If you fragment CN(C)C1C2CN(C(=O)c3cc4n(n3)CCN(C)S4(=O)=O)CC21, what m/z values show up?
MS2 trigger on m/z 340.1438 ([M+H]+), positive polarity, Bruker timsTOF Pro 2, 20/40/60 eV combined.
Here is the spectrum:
98.097 (7), 110.097 (4), 156.971 (2), 214.029 (81), 295.087 (3), 340.145 (100)
CCS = 210.7
